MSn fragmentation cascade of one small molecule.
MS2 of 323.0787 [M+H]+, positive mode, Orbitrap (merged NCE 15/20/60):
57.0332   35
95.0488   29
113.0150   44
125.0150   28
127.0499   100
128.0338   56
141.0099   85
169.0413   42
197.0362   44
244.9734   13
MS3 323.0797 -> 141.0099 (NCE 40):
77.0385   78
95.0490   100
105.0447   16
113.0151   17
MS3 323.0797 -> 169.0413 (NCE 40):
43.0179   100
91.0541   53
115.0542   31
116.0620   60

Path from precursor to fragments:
C15H16ClN2O4+ -(C8H10N2O3)-> C7H6ClO+
C15H16ClN2O4+ -(C6H6N2O3)-> C9H10ClO+
Elemental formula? C15H15ClN2O4
Deduced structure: CCC(NC(=O)c1ncoc1C)(C(=O)O)c1ccc(Cl)cc1
